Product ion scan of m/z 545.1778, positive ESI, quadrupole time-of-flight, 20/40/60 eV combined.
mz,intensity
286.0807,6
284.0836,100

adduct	[2M+Na]+
formula	C13H15N3OS
fragments	284.0836 C13H15N3NaOS+
